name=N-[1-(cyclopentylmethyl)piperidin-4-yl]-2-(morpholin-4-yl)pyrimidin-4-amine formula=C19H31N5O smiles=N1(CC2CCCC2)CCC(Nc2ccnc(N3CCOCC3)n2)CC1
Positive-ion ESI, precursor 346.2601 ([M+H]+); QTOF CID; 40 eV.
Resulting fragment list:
strong (>30%): 98.097 166.159
medium (5-30%): 84.081 112.112 164.144 181.108 346.261
weak (<5%): 83.086 247.155
